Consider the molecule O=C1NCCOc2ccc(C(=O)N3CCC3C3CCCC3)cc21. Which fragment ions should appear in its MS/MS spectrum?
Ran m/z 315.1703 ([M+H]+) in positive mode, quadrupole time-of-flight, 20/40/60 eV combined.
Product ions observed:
79.0181  3% [C5H3O+] | 119.0131  3% [C7H3O2+] | 147.0081  37% [C8H3O3+] | 162.0560  4% [C9H8NO2+] | 190.0511  100% [C10H8NO3+] | 207.0775  6% [C10H11N2O3+] | 219.0772  4% [C11H11N2O3+] | 315.1706  26% [C18H23N2O3+]
